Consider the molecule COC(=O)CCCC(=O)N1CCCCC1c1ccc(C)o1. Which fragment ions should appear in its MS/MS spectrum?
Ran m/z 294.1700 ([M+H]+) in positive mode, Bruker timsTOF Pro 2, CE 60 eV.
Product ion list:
High (30-100%): m/z 77.0394 [C6H5+] 84.0816 [C5H10N+] 91.0549 [C7H7+] 95.0499 [C6H7O+]
Mid (5-30%): m/z 79.0549 [C6H7+] 93.0706 [C7H9+] 101.0602 [C5H9O2+] 103.0547 [C8H7+] 105.0709 [C8H9+] 108.0573 [C7H8O+] 115.0548 [C9H7+] 116.0626 [C9H8+] 121.0654 [C8H9O+] 131.0870 [C10H11+] 149.0963 [C10H13O+]
Low (0-5%): m/z 107.0498 [C7H7O+]
Collision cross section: 167.9
